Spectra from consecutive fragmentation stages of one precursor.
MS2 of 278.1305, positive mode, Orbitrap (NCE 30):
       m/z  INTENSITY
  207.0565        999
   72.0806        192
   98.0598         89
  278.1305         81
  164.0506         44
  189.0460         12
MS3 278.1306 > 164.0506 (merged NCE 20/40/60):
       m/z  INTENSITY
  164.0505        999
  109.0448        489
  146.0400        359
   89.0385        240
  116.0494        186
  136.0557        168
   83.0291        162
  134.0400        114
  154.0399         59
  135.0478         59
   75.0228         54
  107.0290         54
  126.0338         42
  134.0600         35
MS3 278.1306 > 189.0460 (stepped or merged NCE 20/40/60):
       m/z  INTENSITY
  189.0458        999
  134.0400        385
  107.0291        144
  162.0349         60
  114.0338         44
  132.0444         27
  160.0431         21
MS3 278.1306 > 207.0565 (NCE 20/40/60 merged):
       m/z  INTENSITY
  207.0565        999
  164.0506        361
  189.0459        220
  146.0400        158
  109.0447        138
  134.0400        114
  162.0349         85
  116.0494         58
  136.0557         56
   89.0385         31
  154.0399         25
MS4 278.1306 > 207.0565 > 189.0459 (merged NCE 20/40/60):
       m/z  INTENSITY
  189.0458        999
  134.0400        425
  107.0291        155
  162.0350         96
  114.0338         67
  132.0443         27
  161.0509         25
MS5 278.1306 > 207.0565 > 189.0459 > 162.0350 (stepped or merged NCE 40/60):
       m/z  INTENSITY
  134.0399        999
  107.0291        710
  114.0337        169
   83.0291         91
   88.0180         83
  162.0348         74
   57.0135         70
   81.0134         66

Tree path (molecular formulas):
C14H17FN3O2+ -(C5H10N2O)-> C9H7FNO+
C14H17FN3O2+ -(C4H11NO)-> C10H6FN2O+
C14H17FN3O2+ -(C4H9N)-> C10H8FN2O2+ -(H2O)-> C10H6FN2O+ -(CHN)-> C9H5FNO+
Question: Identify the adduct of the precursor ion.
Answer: [M+H]+
Question: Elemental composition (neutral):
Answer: C14H16FN3O2
Question: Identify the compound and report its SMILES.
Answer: O=C1NCCc2c1ccc(NC(=O)N1CCCC1)c2F
